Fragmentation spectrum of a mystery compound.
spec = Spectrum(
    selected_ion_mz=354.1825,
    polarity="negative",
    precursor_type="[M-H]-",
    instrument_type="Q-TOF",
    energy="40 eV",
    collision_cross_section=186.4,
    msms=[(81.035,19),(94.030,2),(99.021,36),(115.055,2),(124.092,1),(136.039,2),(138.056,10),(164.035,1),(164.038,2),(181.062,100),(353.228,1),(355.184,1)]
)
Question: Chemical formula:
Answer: C20H25N3O3
Question: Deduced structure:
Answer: Cc1occc1C(=O)NCC(=O)NCC1(N(C)C)Cc2ccccc2C1
